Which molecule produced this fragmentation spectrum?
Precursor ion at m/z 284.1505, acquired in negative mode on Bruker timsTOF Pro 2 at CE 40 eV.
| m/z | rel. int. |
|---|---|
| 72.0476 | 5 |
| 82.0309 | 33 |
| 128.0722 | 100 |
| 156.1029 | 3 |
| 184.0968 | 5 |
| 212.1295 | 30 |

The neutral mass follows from [M-H]- as 284.1505 + 1.0073 = 285.1578 Da.
formula_candidates=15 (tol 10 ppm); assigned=C14H23NO5; error=+0.5 ppm; rdbe=4
Fragment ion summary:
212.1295 C11H18NO3-, loss of C3H4O2
184.0968 C9H14NO3-, loss of C5H8O2
128.0722 C6H10NO2-, loss of C8H12O3
82.0309 C4H4NO-, loss of C10H18O4
Verdict: CCOC1CC1C(=O)N(CCC(=O)O)CC1CCCO1 (formula C14H23NO5).
